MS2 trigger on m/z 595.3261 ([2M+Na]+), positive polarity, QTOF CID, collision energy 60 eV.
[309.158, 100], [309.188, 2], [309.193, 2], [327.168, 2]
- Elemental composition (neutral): C17H22N2O2
- Which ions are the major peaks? 309.158 C17H22N2NaO2+
- Output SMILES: O=C1CCCCC(C(=O)N2CCC2Cc2ccccc2)N1
